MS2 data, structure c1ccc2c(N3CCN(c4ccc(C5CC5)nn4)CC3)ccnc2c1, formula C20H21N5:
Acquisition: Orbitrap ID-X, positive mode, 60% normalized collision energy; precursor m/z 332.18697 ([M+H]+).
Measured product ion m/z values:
strong (>30%): 188.11793 [C11H14N3+]
medium (5-30%): 171.09147 [C11H11N2+] 121.07554 [C7H9N2+] 143.07259 186.10233 [C11H12N3+] 134.08344 [C8H10N2+] 162.10230 [C9H12N3+]
weak (<5%): 161.10699 [C10H13N2+] 119.05994 [C7H7N2+] 133.07565 [C8H9N2+] 70.06473 [C4H8N+] 144.08044 160.08663 [C9H10N3+]
